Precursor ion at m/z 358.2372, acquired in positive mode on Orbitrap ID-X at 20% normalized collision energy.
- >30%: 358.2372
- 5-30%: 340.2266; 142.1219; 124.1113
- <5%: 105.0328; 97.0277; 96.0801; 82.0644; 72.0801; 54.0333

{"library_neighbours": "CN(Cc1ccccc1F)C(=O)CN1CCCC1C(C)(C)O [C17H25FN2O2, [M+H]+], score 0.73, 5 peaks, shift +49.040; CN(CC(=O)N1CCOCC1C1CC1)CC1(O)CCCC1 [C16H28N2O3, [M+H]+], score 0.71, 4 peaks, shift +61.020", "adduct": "[M+H]+", "formula": "C22H31NO3", "smiles": "CCN(CC)CC#CCOC(=O)C(O)(c1ccccc1)C1CCCCC1", "name": "oxybutynin"}
